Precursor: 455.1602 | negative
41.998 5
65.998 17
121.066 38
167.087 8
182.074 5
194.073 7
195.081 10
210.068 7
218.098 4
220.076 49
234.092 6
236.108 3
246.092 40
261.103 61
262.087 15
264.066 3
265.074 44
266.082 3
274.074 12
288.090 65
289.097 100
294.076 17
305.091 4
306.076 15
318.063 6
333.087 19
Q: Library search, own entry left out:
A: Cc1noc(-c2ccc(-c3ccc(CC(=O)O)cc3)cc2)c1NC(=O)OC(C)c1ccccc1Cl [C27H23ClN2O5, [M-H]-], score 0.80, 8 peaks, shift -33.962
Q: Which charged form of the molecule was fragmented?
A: [M-H]-
Q: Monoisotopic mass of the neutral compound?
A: 456.1685
Q: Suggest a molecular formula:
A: C27H24N2O5
Q: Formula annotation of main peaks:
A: 333.087 C19H13N2O4-, 306.076 C18H12NO4-, 289.097 C18H13N2O2-, 262.087 C17H12NO2-, 261.103 C17H13N2O-, 246.092 C17H12NO-, 121.066 C8H9O-, 65.998 C3NO-
Q: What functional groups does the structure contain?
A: carboxylic acid, carbamate, benzene ring
Q: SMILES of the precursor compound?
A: Cc1noc(-c2ccc(-c3ccc(CC(=O)O)cc3)cc2)c1NC(=O)OC(C)c1ccccc1
Q: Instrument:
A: Orbitrap ID-X
Q: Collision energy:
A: 30% (normalized)
